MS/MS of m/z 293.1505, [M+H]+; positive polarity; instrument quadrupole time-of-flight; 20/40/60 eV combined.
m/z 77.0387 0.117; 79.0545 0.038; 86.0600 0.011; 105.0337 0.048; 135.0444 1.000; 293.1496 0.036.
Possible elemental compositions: C8H20N8O2S (+0.8 ppm), C8H17F5N6 (-0.9 ppm), C15H20N2O4 (+3.1 ppm), C15H23ClF2O (+9.2 ppm); 24 CHNOPSFCl formulas within 10 ppm
Which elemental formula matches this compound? C15H20N2O4
Q: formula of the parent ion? C15H21N2O4+
Precursor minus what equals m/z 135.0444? C7H14N2O2
Characteristic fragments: 135.0444 = methylenedioxybenzyl or methoxybenzoyl; 77.0387 = phenyl
Can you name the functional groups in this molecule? amide, alcohol, secondary amine, benzene ring, pyrrolidine
Identity: N-[(1,3-dioxaindan-5-yl)methyl]-N-ethyl-4-hydroxypyrrolidine-2-carboxamide
Propose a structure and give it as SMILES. C(c1ccc2c(c1)OCO2)N(CC)C(=O)C1CC(O)CN1
